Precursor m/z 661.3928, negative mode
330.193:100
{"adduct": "[2M-H]-", "formula": "C17H25N5O2", "precursor_ion": "C34H49N10O4-", "rdbe": "8", "instrument": "Bruker timsTOF Pro 2", "collision_energy": "stepped 20/40/60 eV", "ccs": "262.0"}
